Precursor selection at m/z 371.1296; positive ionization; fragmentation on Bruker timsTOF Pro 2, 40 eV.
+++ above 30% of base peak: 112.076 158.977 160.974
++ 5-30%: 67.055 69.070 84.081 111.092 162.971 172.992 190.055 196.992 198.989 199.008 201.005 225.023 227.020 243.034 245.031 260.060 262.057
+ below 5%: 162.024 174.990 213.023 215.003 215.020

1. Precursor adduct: [M+H]+
2. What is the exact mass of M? 370.1215
3. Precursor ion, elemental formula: C18H25Cl2N2O2+
4. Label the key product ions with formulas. 196.992 C10H7Cl2+; 158.977 C7H5Cl2+; 112.076 C6H10NO+; 69.070 C5H9+; 67.055 C5H7+
5. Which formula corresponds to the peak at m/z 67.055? C5H7+
6. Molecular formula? C18H24Cl2N2O2
7. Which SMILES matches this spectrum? NC1CCC(C(=O)NCC2(c3ccc(Cl)cc3Cl)CCOCC2)C1
8. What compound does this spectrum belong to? 3-amino-N-{[4-(2,4-dichlorophenyl)oxan-4-yl]methyl}cyclopentane-1-carboxamide
